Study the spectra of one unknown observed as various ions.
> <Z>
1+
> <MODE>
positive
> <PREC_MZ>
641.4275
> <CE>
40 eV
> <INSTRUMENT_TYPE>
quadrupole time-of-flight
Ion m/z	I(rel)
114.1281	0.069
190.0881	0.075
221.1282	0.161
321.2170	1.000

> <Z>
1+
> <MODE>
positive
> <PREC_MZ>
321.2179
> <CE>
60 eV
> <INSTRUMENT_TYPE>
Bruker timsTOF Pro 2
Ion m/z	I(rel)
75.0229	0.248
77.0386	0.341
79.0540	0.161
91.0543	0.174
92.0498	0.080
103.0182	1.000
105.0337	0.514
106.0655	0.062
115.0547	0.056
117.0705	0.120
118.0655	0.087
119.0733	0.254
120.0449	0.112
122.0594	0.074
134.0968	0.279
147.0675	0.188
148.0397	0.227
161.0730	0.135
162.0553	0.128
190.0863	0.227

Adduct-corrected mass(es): 320.2101 from 641.4275 as [2M+H]+, 320.2106 from 321.2179 as [M+H]+.
formula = C18H28N2O3
fragments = from the [2M+H]+ precursor, 321.2170 C18H29N2O3+, 221.1282 C12H17N2O2+, 190.0881 C11H12NO2+, 114.1281 C7H16N+
smiles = CC(C)NC(=O)c1ccc(C(=O)N(C)C(CO)C(C)(C)C)cc1
